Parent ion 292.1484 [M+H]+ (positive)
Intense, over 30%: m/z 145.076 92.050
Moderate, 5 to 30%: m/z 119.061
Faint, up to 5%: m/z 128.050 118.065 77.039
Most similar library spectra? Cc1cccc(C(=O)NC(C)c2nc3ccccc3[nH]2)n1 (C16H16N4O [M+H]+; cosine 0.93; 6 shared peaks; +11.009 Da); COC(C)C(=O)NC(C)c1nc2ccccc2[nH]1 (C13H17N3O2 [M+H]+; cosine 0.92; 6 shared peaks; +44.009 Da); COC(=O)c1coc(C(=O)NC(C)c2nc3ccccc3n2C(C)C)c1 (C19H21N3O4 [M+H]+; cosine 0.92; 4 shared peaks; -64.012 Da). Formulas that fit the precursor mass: C9H20F3N3O4 (+1.8 ppm), C15H21N3OS (+2.0 ppm), C10H16F3N7 (-2.8 ppm), C13H26NO2PS (-3.7 ppm), C16H22NO2P (+7.9 ppm); 22 CHNOPSFCl formulas within 10 ppm. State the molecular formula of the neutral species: C15H21N3OS. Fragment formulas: 145.076 C9H9N2+, 119.061 C7H7N2+. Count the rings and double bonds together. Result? 7. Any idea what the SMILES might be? N(C(=O)CSC(C)(C)C)C(C)c1nc2ccccc2[nH]1. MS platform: Bruker timsTOF Pro 2. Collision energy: 60 eV. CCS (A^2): 172.2.
